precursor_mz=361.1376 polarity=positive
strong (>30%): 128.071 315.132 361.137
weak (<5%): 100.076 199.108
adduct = [M+H]+
candidate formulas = C16H19F3N2O4 (+1.8 ppm), C20H25O2PS (-2.7 ppm), C21H22ClFO2 (+3.0 ppm), C19H21ClF4 (+9.8 ppm); 97 CHNOPSFCl formulas within 10 ppm
formula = C16H19F3N2O4
fragments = 315.132 C15H18F3N2O2+; 128.071 C6H10NO2+; 100.076 C5H10NO+
rdbe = 7
groups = carboxylic acid; amide; tertiary amine; benzene ring; pyrrolidine; trifluoromethyl
name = (2R)-1-[({2-[4-(trifluoromethyl)phenoxy]ethyl}carbamoyl)methyl]pyrrolidine-2-carboxylic acid
smiles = c1cc(C(F)(F)F)ccc1OCCNC(=O)CN1CCCC1C(=O)O
instrument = Bruker timsTOF Pro 2
collision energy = 20 eV
ccs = 175.9
